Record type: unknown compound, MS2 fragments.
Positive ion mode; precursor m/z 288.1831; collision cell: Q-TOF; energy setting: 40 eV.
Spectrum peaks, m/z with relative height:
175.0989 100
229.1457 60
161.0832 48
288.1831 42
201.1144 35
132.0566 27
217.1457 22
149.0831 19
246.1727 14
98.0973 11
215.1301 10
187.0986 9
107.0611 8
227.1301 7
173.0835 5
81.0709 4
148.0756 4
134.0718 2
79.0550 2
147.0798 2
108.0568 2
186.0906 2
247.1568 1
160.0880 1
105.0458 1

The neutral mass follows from [M+H]+ as 288.1831 - 1.0073 = 287.1758 Da.
10 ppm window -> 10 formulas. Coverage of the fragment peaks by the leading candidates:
C12H22FN5O2 +0.2 ppm, 98%
C13H26N3O2P -1.5 ppm, 98%
C14H26ClN3O -2.1 ppm, 96%
C15H21N5O +4.2 ppm, 100%
Tie-break: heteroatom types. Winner C15H21N5O (+4.2 ppm, RDBE 8); runner-up C12H22FN5O2 needs more element kinds.
Which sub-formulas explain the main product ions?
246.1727 C13H20N5+, loss of ketene (C2H2O)
229.1457 C13H17N4+, loss of C2H5NO
217.1457 C12H17N4+, loss of C3H5NO
201.1144 C11H13N4+, loss of C4H9NO
175.0989 C9H11N4+, loss of C6H11NO
161.0832 C8H9N4+, loss of C7H13NO
149.0831 C7H9N4+, loss of C8H13NO
132.0566 C7H6N3+, loss of C8H16N2O
98.0973 C6H12N+, loss of C9H10N4O
Portions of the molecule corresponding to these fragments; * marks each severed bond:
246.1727 *NCC1CCCN(c2nc(C)nc3[nH]ccc23)C1
229.1457 *CC1CCCN(c2nc(C)nc3[nH]ccc23)C1
217.1457 *C1CCCN(c2nc(C)nc3[nH]ccc23)C1
149.0831 *N(*)c1nc(C)nc2[nH]ccc12
Structure: c1(N2CCCC(CNC(C)=O)C2)nc(C)nc2[nH]ccc12 (C15H21N5O).
